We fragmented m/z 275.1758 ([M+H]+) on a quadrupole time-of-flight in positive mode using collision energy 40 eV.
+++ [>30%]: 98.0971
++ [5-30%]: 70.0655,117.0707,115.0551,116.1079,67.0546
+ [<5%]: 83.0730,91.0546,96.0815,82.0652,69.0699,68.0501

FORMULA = C16H22N2O2
SMILES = CN(CC1(O)CCC1)C(=O)NC1Cc2ccccc2C1
